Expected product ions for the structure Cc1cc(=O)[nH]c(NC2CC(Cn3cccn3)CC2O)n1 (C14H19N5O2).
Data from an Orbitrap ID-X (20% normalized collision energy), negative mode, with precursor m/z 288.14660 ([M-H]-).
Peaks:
288.14673:100[C14H18N5O2-] 124.05119:13[C5H6N3O-] 41.99804:8[CNO-] 270.13590:8[C14H16N5O-] 220.10869:4[C11H14N3O2-]
